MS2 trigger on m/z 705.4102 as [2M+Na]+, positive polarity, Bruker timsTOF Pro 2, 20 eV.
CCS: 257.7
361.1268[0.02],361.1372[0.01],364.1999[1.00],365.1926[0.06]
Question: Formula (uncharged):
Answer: C20H27N3O2
Question: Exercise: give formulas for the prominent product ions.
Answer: 364.1999 C20H27N3NaO2+
